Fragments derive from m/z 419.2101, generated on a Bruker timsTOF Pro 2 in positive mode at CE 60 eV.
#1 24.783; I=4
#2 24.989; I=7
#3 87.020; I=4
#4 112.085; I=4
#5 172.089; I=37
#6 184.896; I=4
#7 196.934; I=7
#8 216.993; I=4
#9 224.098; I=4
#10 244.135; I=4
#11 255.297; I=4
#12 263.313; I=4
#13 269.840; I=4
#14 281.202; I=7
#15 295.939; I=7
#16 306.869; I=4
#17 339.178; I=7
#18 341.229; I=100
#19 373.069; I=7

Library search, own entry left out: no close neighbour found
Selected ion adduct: [M+Na]+
Assigned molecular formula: C19H32N4O3S
Major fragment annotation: 341.229 C18H30N4NaO+
Please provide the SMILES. c1nn(C)c2c1C(C(=O)NCC(C)(C)C1CCCCC1)N(S(C)(=O)=O)CC2
